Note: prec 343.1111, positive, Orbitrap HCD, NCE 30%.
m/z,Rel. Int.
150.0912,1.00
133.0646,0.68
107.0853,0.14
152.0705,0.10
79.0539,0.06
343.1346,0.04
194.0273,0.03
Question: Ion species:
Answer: [M+H]+
Question: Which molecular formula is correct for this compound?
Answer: C18H18N2O3S
Question: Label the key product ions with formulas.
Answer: 152.0705 C8H10NO2+; 150.0912 C9H12NO+; 133.0646 C9H9O+; 107.0853 C8H11+; 79.0539 C6H7+
Question: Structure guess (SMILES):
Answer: CCc1ccc(C(=O)NC(=S)Nc2ccc3c(c2)OCCO3)cc1
